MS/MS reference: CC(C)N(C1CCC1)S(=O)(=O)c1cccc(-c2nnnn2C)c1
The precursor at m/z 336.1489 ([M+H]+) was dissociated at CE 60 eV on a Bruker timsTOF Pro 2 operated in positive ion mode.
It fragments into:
- TALL (30-100%): 117.058
- MEDIUM (5-30%): 103.042; 197.039; 77.039; 90.047; 104.049; 105.057; 116.050; 106.065; 102.034
- SHORT (0-5%): 89.039; 76.031; 183.023; 134.061; 133.053; 92.049; 91.042
